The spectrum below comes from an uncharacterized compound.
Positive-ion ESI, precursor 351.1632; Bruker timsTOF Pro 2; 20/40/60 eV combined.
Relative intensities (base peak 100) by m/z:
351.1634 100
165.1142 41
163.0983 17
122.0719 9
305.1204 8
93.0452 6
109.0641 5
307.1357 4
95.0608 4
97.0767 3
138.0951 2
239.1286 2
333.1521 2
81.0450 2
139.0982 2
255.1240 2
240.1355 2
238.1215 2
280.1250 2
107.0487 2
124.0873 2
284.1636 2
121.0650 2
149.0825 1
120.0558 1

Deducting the [M+H]+ adduct from the precursor gives 351.1632 - 1.0073 = 350.1559 Da.
formula_candidates=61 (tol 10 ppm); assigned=C17H20F2N4O2; error=+1.4 ppm; rdbe=9
Reading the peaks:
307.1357 C15H17F2N4O+, loss of C2H4O
305.1204 C15H15F2N4O+, loss of C2H6O
163.0983 C8H11N4+, loss of C9H10F2O2
109.0641 C7H9O+, loss of C10H12F2N4O
93.0452 C5H5N2+, loss of C12H16F2N2O2
Cleaved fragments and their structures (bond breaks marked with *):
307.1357 *C(CN(*)c1nccc(N(C)C)n1)c1ccc(OC(F)F)cc1
305.1204 *C(CN(*)c1nccc(N(C)C)n1)c1ccc(OC(F)F)cc1
Our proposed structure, CN(C)c1ccnc(N2CCOC(c3ccc(OC(F)F)cc3)C2)n1, matches the formula C17H20F2N4O2.
